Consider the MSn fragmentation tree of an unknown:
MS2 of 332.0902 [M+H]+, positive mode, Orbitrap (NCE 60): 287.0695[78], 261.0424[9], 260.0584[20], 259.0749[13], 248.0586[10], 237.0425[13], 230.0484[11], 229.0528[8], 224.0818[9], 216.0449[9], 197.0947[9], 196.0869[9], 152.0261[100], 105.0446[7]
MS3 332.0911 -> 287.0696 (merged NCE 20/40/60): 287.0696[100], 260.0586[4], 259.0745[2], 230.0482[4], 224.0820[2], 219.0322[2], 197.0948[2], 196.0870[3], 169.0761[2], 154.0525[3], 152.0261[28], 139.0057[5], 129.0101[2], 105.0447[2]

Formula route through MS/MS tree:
C15H15ClN5O2+ -(CH3NO)-> C14H12ClN4O+
State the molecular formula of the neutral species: C15H14ClN5O2. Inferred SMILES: Cc1nn(CC(N)=O)c(=O)c2nn(-c3ccccc3Cl)c(C)c12.
